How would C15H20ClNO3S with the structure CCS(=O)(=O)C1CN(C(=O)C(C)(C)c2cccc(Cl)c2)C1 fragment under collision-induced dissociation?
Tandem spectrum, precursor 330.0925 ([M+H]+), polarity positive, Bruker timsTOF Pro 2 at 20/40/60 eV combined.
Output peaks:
Peak  m/z  Int. %
1  89.039  4
2  125.016  83
3  150.059  31
4  153.047  100
5  330.092  17
